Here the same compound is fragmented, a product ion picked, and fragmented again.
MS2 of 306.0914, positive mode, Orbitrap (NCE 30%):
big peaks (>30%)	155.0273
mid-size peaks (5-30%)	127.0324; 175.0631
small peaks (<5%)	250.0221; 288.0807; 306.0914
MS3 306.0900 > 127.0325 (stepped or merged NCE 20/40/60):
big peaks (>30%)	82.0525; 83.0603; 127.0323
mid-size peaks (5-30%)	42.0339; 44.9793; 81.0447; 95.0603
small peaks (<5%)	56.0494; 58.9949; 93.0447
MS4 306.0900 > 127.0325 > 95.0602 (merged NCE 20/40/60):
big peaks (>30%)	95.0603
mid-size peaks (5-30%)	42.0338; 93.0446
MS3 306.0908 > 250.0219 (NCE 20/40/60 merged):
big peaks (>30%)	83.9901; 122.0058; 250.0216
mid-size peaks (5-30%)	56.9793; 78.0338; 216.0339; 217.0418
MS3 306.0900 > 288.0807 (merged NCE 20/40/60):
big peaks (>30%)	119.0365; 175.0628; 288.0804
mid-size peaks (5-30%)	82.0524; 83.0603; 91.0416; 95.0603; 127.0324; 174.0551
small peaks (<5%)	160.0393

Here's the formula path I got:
C14H16N3O3S+ -(C9H9NO3)-> C5H7N2S+ -(S)-> C5H7N2+
C14H16N3O3S+ -(H2O)-> C14H14N3O2S+
Q: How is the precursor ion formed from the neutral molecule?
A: [M+H]+
Q: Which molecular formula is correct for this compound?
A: C14H15N3O3S
Q: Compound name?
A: N-(2,3-dihydro-1,4-benzodioxin-6-yl)-2-[(1-methyl-1H-imidazol-2-yl)sulfanyl]acetamide
Q: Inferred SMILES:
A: Cn1ccnc1SCC(=O)Nc1ccc2c(c1)OCCO2
